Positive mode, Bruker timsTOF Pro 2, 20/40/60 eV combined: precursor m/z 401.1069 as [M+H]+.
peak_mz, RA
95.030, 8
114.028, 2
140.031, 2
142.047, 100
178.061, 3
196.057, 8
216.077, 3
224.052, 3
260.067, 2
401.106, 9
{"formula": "C19H14F2N4O4", "smiles": "c1(F)ccc(N2CC(C(=O)Nc3ccc(-c4noc(=O)[nH]4)cc3)CC2=O)c(F)c1", "name": "1-(2,4-difluorophenyl)-5-oxo-N-[4-(5-oxo-4,5-dihydro-1,2,4-oxadiazol-3-yl)phenyl]pyrrolidine-3-carboxamide"}
